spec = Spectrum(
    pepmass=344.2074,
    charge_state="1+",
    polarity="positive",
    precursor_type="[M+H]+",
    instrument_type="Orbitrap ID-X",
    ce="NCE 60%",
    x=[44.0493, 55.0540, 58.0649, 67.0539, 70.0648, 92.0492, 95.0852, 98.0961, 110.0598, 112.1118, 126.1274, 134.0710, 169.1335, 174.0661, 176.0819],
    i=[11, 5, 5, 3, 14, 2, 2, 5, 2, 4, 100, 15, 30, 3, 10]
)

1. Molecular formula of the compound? C18H25N5O2
2. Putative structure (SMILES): c1(C)nc(-c2cccc(NC(=O)NCCC3CCN(C)CC3)c2)no1
